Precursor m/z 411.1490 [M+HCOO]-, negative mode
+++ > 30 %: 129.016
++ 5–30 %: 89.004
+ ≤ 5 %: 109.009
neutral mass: 366.1503
candidate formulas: C17H20F2N4O3 (+1.2 ppm), C11H26Cl2F2N6O (-1.4 ppm), C14H24ClF5N2O (+2.9 ppm), C14H27ClF4N2S (-3.2 ppm), C15H25F2N2O4P (-3.3 ppm); 84 CHNOPSFCl formulas within 10 ppm
formula: C17H20F2N4O3
smiles: OC(CNc1cc(N2CCOCC2)ncn1)COc1ccc(F)c(F)c1
instrument: Bruker timsTOF Pro 2
collision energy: 60 eV
ccs: 194.1
